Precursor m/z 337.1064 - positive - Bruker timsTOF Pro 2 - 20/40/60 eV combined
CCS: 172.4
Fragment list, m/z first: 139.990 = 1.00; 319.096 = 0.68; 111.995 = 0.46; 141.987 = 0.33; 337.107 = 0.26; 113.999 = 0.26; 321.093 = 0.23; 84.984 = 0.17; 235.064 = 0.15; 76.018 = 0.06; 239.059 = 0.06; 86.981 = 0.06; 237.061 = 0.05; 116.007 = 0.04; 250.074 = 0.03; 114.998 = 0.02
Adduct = [M+H]+
Formula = C15H17ClN4O3
Groups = amide; alcohol; pyridine; piperidine; aryl chloride
Smiles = Cc1noc(CC2(O)CCCN(C(=O)c3ccncc3Cl)C2)n1
